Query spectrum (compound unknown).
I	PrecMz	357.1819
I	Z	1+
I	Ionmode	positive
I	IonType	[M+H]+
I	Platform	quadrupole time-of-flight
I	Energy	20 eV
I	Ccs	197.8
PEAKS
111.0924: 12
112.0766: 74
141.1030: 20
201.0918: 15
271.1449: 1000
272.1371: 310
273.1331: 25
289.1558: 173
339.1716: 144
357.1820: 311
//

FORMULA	C20H24N2O4
GROUPS	amide, benzene ring, furan
SMILES	O=C(COc1ccc2oc3c(c2c1)CCCC3)NCCNC(=O)C1CC1
